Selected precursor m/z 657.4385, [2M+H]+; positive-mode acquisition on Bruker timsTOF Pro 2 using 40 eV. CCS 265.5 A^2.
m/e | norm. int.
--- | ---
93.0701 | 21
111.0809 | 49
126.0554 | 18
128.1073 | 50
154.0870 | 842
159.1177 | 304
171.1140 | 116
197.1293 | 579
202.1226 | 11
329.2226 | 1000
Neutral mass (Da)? 328.2151
From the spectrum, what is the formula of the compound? C20H28N2O2
What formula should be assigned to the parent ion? C40H57N4O4+
Fragmentation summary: 329.2226 C20H29N2O2+; 197.1293 C10H17N2O2+; 171.1140 C8H15N2O2+; 159.1177 C12H15+; 154.0870 C8H12NO2+; 128.1073 C7H14NO+; 111.0809 C7H11O+
What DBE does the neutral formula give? 8
In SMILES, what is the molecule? Cc1cccc(C2CC2C(C)NC(=O)N2CCC3(CCOC3)C2)c1
